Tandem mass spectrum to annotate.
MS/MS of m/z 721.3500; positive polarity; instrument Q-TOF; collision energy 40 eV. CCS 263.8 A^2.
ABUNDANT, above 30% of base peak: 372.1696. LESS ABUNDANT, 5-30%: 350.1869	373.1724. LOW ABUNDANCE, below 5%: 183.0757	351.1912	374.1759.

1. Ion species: [2M+Na]+
2. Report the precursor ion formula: C36H48F2N6NaO6+
3. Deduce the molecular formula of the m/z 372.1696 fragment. C18H24FN3NaO3+
4. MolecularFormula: C18H24FN3O3
5. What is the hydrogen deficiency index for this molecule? 8
6. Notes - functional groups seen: amide; lactam; benzene ring; piperazine; aryl fluoride
7. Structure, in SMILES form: CCN1CCN(CC(=O)NCC(C)(C)c2ccccc2F)C(=O)C1=O
